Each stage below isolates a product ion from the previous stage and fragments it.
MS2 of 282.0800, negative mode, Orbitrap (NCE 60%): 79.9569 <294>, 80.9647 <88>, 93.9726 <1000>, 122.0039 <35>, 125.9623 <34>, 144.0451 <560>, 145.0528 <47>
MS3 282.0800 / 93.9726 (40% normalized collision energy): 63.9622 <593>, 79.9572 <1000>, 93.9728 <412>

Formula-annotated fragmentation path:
C13H16NO4S-, minus C12H14NO gives CH2O3S-
adduct: [M]-
formula: C13H16NO4S+
smiles: COc1ccc2c(ccc[n+]2CCCS(=O)(=O)O)c1
name: 3-(6-methoxyquinolin-1-ium-1-yl)propane-1-sulfonic acid
